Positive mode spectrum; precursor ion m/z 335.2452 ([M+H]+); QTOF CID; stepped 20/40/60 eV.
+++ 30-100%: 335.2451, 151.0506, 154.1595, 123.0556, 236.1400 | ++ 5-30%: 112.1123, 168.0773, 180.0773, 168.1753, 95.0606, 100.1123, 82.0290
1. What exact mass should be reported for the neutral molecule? 334.2369
2. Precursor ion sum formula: C18H31N4O2+
3. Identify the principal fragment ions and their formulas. 236.1400 C12H18N3O2+, 154.1595 C10H20N+, 151.0506 C7H7N2O2+, 123.0556 C6H7N2O+, 112.1123 C7H14N+
4. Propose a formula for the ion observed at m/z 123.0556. C6H7N2O+
5. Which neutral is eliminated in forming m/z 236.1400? C6H13N
6. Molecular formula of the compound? C18H30N4O2
7. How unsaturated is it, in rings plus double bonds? 6
8. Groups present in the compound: amide, tertiary amine, piperidine
9. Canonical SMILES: Cc1nc(C(=O)NCC(C(C)C)N2CCC(C)CC2)c(=O)[nH]c1C
